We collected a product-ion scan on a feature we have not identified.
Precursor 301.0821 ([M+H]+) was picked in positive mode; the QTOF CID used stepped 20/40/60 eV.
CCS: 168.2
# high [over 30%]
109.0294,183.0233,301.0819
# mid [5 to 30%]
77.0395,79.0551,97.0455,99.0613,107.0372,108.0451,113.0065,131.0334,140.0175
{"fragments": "99.0613 C6H8F+", "formula": "C13H14F2N2O2S", "rdbe": "7", "smiles": "Cc1occc1-c1nnc(SCC2CCC(F)(F)C2)o1"}
